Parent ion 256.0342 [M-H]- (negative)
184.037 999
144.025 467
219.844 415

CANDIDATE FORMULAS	C10H6F3N3O2 (+1.0 ppm), C12H10ClF2NO (-1.6 ppm), C8H17ClNO2PS (+3.4 ppm), C8H11N5OS2 (+3.8 ppm); 14 CHNOPSFCl formulas within 5 ppm
FORMULA	C10H6F3N3O2
SMILES	O=C(O)c1cn(-c2cccc(C(F)(F)F)c2)nn1
INSTRUMENT	Orbitrap ID-X
COLLISION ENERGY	NCE 30%
